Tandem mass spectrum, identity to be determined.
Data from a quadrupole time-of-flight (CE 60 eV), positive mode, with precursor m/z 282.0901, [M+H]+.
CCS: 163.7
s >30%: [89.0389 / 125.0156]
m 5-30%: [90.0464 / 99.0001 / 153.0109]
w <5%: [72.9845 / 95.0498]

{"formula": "C14H16ClNO3", "smiles": "Cc1cc(Cl)ccc1C(=O)NC1CCCC1C(=O)O"}
